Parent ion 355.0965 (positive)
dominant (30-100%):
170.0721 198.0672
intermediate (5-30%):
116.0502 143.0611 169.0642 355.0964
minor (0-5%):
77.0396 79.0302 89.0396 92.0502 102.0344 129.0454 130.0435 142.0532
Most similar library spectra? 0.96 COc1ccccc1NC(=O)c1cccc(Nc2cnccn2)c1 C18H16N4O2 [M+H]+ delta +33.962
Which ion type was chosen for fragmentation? [M+H]+
Anyone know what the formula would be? C18H15ClN4O2
Give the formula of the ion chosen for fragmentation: C18H16ClN4O2+
Note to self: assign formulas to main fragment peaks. 170.0721 C10H8N3+; 102.0344 C7H4N+; 92.0502 C6H6N+
Structure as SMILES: COc1cc(Cl)ccc1NC(=O)c1cccc(Nc2cnccn2)c1
Which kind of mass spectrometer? Bruker timsTOF Pro 2
CE: 20/40/60 eV combined
CCS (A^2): 192.7
